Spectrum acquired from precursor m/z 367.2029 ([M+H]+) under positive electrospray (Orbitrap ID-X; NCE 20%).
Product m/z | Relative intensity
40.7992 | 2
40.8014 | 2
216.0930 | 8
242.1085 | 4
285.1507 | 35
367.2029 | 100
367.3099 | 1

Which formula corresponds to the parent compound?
C20H23FN6
Deduced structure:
Cc1cnn(CCN2CCN(c3ncnc(-c4ccccc4)c3F)CC2)c1
Best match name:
5-fluoro-4-{4-[2-(4-methyl-1H-pyrazol-1-yl)ethyl]piperazin-1-yl}-6-phenylpyrimidine
